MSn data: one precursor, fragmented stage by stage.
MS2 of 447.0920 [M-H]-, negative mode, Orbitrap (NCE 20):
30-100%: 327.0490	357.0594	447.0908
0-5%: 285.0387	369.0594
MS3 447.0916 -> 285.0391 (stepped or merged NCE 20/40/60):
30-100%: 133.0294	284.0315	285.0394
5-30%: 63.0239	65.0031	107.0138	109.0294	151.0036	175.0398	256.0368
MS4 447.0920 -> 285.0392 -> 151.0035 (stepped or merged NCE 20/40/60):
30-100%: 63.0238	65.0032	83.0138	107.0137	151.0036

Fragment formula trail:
C21H19O11- -(C6H10O5)-> C15H9O6-
Q: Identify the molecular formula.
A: C21H20O11
Q: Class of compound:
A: Flavonoid glycosides
Q: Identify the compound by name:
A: Orientin
Q: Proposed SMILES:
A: O1C(CO)C(O)C(O)C(O)C1c1c(O)cc(O)c2c(=O)cc(-c3ccc(O)c(O)c3)oc12
